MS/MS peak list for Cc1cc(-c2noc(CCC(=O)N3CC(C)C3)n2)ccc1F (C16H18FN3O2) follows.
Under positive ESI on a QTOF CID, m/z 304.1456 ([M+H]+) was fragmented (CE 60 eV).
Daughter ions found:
84.045=100 (C4H6NO+)
109.046=74 (C7H6F+)
100.040=36
83.030=20
151.068=18 (C8H8FN2+)
126.093=18 (C7H12NO+)
162.072=16
112.040=14
72.046=13 (C3H6NO+)
72.082=11 (C4H10N+)
82.029=9
133.046=7
98.097=6 (C6H12N+)
162.035=5 (C9H5FNO+)
135.048=5
98.060=5 (C5H8NO+)
CCS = 175.2
